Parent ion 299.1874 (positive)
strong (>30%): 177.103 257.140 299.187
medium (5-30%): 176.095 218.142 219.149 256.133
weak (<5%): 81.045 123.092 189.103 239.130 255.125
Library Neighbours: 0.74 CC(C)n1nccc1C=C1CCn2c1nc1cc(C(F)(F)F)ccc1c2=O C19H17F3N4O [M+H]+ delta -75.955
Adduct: [M+H]+
Neutral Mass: 298.1794
Candidate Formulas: C17H22N4O (+2.6 ppm), C15H27N2O2P (-3.0 ppm), C12H22F4N4 (+6.9 ppm), C13H28ClFN2O2 (-7.4 ppm), C14H26N4OS (-8.7 ppm); 17 CHNOPSFCl formulas within 10 ppm
Formula: C17H22N4O
Fragments: 257.140 C14H17N4O+; 256.133 C14H16N4O+; 239.130 C14H15N4+; 177.103 C10H13N2O+; 176.095 C10H12N2O+
Smiles: CC(C)n1nccc1CNc1ccc2c(c1)CCCC(=O)N2
Instrument: Bruker timsTOF Pro 2
Collision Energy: 20 eV
Ccs: 180.7
